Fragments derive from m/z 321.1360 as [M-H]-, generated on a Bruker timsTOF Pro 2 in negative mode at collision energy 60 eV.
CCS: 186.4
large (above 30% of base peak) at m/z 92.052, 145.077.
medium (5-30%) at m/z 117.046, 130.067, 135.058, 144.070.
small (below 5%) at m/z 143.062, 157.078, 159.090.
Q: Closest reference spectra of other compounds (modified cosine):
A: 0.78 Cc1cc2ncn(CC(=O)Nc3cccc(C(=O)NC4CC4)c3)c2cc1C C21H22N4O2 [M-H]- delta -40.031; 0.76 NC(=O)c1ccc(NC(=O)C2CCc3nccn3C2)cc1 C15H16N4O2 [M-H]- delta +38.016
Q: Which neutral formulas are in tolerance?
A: C18H18N4O2 (+0.9 ppm), C13H19ClN8 (+3.6 ppm), C16H23N2O3P (-4.2 ppm), C11H23FN6S2 (+7.2 ppm); 40 CHNOPSFCl formulas within 10 ppm
Q: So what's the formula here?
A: C18H18N4O2
Q: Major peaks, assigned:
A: 157.078 C10H9N2-; 145.077 C9H9N2-; 144.070 C9H8N2-; 135.058 C7H7N2O-; 130.067 C9H8N-; 117.046 C7H5N2-; 92.052 C6H6N-
Q: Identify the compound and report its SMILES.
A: Cc1cc2ncn(CC(=O)Nc3ccc(C(N)=O)cc3)c2cc1C
